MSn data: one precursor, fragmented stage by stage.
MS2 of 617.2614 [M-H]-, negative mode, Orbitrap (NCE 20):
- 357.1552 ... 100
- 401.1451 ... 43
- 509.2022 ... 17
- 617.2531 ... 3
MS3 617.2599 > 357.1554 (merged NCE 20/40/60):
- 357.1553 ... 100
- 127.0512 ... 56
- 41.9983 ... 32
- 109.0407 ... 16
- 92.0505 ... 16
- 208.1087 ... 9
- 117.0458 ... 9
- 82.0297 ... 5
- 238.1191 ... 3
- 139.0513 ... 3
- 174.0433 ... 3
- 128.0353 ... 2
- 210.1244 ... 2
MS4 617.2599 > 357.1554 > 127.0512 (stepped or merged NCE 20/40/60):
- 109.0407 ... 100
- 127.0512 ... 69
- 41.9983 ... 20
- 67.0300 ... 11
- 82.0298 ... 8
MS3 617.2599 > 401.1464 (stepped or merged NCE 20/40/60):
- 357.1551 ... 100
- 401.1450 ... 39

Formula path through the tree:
C33H37N4O8- -(C14H16O2)-> C19H21N4O6-
1. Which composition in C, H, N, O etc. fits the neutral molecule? C33H38N4O8
2. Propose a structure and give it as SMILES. O=C(CCC(NC(=O)OCc1ccccc1)C(=O)O)NCCCCC(NC(=O)OCc1ccccc1)C(=O)Nc1ccccc1
